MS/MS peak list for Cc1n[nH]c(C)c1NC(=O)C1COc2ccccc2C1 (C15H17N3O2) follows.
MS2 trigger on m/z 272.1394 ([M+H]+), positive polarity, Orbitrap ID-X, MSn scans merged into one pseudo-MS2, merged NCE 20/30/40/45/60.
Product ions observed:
m/z: 272.1396, height: 999, label: C15H18N3O2+; m/z: 166.0976, height: 157, label: C8H12N3O+; m/z: 133.0647, height: 655, label: C9H9O+; m/z: 112.0868, height: 440, label: C5H10N3+; m/z: 110.0712, height: 214, label: C5H8N3+; m/z: 105.0698, height: 829, label: C8H9+; m/z: 103.0541, height: 106, label: C8H7+; m/z: 95.0603, height: 596, label: C5H7N2+; m/z: 95.0491, height: 236, label: C6H7O+; m/z: 79.0541, height: 156, label: C6H7+; m/z: 51.0230, height: 203, label: C4H3+; m/z: 42.0339, height: 204, label: C2H4N+
